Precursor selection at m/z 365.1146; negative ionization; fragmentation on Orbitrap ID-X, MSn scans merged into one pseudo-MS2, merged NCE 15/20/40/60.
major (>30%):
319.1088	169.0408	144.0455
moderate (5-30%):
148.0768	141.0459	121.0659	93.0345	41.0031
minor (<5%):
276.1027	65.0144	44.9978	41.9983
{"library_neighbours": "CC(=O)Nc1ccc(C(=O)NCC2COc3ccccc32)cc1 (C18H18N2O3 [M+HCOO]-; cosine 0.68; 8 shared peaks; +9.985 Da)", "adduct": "[M+HCOO]-", "candidate_formulas": "C8H21FN4O6S (-0.6 ppm), C19H16N2O3 (+1.0 ppm), C11H20N4O5S (+3.0 ppm), C14H17ClN6O (+3.6 ppm), C13H17N6O2P (+4.2 ppm); 28 CHNOPSFCl formulas within 5 ppm", "formula": "C19H16N2O3", "groups": "amide; benzene ring; pyridine", "smiles": "CC1Oc2ccccc2C1NC(=O)c1c[nH]c(=O)c2ccccc12"}
